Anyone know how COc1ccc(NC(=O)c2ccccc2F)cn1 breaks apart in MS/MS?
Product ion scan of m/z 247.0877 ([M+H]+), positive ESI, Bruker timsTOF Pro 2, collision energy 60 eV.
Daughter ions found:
strong (>30%): 75.0230 [C6H3+] 95.0293 [C6H4F+] 123.0244 [C7H4FO+]
medium (5-30%): 74.0150 [C6H2+] 102.0338 [C7H4N+] 133.0454 140.0501 [C7H7FNO+]
weak (<5%): 82.0286 107.0291 [C7H4F+] 109.0415 122.0403 [C7H5FN+] 134.0403 160.0564
CCS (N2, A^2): 150.8
